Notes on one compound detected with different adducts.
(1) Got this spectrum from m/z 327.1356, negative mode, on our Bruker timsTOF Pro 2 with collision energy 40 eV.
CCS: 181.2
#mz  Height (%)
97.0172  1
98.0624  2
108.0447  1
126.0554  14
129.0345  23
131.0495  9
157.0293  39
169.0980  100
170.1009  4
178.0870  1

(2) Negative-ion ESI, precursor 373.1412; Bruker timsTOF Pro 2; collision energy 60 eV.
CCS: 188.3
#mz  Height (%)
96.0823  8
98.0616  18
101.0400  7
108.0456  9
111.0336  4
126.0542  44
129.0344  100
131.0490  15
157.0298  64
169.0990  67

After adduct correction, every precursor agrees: 328.1429 from 327.1356 as [M-H]-; 328.1430 from 373.1412 as [M+HCOO]-.
Formula: C18H20N2O4
Fragments: from the [M-H]- precursor, 169.0980 C8H13N2O2-; 157.0293 C10H5O2-; 131.0495 C9H7O-; 129.0345 C9H5O-; 126.0554 C6H8NO2-
Smiles: NC(=O)C12CCOCC1CN(C(=O)Cc1cc3ccccc3o1)C2
